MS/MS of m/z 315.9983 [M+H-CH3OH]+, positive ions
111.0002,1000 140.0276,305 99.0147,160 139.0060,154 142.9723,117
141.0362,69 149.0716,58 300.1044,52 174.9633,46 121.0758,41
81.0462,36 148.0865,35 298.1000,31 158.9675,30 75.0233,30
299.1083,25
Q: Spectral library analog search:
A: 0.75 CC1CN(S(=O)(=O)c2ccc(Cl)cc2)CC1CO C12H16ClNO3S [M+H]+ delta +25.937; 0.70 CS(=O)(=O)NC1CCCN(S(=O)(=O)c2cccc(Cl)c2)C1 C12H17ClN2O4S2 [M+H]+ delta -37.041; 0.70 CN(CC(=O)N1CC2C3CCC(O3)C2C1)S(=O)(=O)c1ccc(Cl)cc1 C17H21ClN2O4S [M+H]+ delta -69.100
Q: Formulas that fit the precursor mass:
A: C12H14ClN3O3S2 (+2.1 ppm), C15H10ClF4NS (+4.0 ppm), C8H14Cl2F3NO6 (+6.4 ppm); 124 CHNOPSFCl formulas within 10 ppm
Q: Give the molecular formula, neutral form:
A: C12H14ClN3O3S2
Q: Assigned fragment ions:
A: 140.0276 C5H6N3S+, 111.0002 C6H4Cl+
Q: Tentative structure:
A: COC(C)(C)c1nsc(NS(=O)(=O)c2ccccc2Cl)n1
Q: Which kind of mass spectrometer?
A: Bruker timsTOF Pro 2
Q: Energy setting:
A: 40 eV
Q: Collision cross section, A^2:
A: 173.4
